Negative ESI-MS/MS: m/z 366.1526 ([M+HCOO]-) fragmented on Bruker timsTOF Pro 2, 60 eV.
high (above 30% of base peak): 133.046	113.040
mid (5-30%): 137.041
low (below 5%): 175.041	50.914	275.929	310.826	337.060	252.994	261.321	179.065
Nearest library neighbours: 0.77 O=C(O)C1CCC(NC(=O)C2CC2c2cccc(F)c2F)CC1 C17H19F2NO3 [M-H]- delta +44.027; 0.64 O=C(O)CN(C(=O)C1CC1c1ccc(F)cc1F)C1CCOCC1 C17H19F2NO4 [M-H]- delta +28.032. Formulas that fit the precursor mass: C11H21F2N7S (-1.0 ppm), C18H21F2NO2 (+1.1 ppm), C15H22F3NO3 (-2.4 ppm), C9H23N9S2 (+8.1 ppm); 29 CHNOPSFCl formulas within 10 ppm. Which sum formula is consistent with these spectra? C18H21F2NO2. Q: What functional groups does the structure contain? amide; benzene ring; aryl fluoride. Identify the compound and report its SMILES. CC1(C)C(NC(=O)C2CC2c2cccc(F)c2F)C2CCOC21.
